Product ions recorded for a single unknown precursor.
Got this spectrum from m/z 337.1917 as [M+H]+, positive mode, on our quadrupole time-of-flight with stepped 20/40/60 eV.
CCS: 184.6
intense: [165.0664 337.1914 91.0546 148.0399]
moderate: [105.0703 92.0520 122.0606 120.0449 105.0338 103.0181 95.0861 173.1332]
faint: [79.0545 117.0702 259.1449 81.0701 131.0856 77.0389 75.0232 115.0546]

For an [M+H]+ ion, the uncharged species has mass 337.1917 - 1.0073 = 336.1844 Da.
Of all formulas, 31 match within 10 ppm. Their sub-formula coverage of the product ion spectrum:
C13H26ClFN6O +1.1 ppm, 53%
C18H25FN2O3 -1.5 ppm, 97%
C21H24N2O2 +1.9 ppm, 97%
C18H28N2O2S -8.1 ppm, 97%
Tied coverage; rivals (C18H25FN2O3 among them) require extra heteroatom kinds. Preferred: C21H24N2O2, +1.9 ppm, RDBE 11.
Main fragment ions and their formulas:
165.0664 C8H9N2O2+, loss of C13H16
148.0399 C8H6NO2+, loss of C13H19N
122.0606 C7H8NO+, loss of C14H17NO
120.0449 C7H6NO+, loss of C14H19NO
105.0703 C8H9+, loss of C13H16N2O2
105.0338 C7H5O+, loss of C14H20N2O; benzoyl
91.0546 C7H7+, loss of C14H18N2O2
Which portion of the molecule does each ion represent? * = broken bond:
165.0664 *NC(=O)c1cccc(C(N)=O)c1
148.0399 *C(=O)c1cccc(C(N)=O)c1
122.0606 *c1cccc(C(N)=O)c1
120.0449 *c1cccc(C(N)=O)c1
Taken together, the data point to NC(=O)c1cccc(C(=O)NCC2(c3ccccc3)CCCCC2)c1 (C21H24N2O2).
